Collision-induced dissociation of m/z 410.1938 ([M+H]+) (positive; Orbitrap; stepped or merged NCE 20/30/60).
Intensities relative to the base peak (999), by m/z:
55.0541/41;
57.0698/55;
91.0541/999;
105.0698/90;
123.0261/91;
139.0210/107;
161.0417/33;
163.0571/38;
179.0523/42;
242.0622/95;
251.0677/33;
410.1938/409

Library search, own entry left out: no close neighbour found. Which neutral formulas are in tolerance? C18H32ClNO7 (-0.5 ppm), C20H31N3O2S2 (+1.8 ppm), C19H36ClNO2S2 (-2.6 ppm), C16H31N3O7S (-4.3 ppm); 48 CHNOPSFCl formulas within 5 ppm. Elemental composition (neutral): C20H31N3O2S2. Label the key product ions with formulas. 139.0210 C7H7OS+; 123.0261 C7H7S+; 91.0541 C7H7+. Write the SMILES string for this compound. CCCCCCCCCCCCc1ccc(S(=O)(=O)Nc2nncs2)cc1.
